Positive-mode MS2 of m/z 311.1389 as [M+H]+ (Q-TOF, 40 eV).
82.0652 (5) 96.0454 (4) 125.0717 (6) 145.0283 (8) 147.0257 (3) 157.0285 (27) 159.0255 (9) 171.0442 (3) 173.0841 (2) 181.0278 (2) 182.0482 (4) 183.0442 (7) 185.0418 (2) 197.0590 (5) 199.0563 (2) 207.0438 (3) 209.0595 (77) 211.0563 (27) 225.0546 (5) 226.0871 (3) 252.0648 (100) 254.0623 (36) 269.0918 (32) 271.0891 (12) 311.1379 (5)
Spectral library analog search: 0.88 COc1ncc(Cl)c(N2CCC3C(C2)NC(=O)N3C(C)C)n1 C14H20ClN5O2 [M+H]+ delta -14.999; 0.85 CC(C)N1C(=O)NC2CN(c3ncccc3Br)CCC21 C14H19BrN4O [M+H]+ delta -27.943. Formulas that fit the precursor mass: C9H20FN6O3P (-0.7 ppm), C13H19ClN6O (+2.4 ppm), C13H27ClN2S2 (+3.9 ppm); 41 CHNOPSFCl formulas within 10 ppm. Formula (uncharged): C13H19ClN6O. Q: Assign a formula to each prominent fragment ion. 269.0918 C10H14ClN6O+, 252.0648 C10H11ClN5O+, 209.0595 C9H10ClN4+, 157.0285 C5H6ClN4+, 145.0283 C4H6ClN4+. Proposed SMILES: CC(C)N1C(=O)NC2CN(c3ncnc(N)c3Cl)CCC21.
